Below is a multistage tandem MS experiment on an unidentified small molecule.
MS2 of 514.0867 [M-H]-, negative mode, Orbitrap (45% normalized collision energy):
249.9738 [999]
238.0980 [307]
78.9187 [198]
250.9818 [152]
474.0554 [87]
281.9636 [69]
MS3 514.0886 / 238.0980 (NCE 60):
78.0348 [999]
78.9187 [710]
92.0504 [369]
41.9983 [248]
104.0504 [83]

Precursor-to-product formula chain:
C26H21BrN5O2-, minus C12H9BrN2O gives C14H12N3O-
formula: C26H22BrN5O2
smiles: C#CCN(Cc1cc2c(=O)nc(C)[nH]c2cc1Br)c1ccc(C(=O)NCc2cccnc2)cc1
